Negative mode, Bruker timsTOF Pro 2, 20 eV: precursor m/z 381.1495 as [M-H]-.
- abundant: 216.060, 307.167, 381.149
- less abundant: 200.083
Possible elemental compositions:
C19H22N6OS (-2.1 ppm), C13H27ClN6O3S (+3.6 ppm), C11H26F4N6S2 (-7.5 ppm), C22H26N2S2 (+7.9 ppm), C15H28ClFN4O2S (-9.9 ppm); 104 CHNOPSFCl formulas within 10 ppm
Deduce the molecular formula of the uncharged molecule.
C19H22N6OS
Formula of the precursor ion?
C19H21N6OS-
Which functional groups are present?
amide, thioether, benzene ring, pyrazole
Best-matching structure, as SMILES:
O=C(CSc1nc(C2CC2)n(-c2ccccc2)n1)Nc1ccnn1C(C)C
